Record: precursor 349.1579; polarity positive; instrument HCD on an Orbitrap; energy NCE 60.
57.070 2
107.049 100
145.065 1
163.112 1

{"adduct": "[M+H]+", "formula": "C18H24N2O3S", "fragments": "107.049 C7H7O+", "diagnostic_ions": "107.049 = hydroxybenzyl; 57.070 = butyl cation", "smiles": "CCCCOc1ccc(CCC=C2SC(=O)N(CCN)C2=O)cc1"}
